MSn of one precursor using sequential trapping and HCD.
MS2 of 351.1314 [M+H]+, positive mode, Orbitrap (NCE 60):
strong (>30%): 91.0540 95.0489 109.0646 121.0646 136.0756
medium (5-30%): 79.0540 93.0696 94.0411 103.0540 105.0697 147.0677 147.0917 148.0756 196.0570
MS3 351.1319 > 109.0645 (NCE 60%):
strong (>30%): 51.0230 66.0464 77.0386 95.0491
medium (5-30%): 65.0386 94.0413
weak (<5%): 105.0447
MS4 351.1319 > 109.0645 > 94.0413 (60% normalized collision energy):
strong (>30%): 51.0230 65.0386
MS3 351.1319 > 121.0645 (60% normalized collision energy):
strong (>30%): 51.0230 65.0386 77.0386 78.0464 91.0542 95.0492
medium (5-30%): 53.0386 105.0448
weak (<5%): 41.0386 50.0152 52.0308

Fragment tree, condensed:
C18H18F3N2O2+ -(C11H9F3N2O)-> C7H9O+ -(CH3)-> C6H6O+
{"formula": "C18H17F3N2O2", "smiles": "COc1cccc(C=NN(C(=O)C(F)(F)F)c2ccc(C)cc2C)c1"}
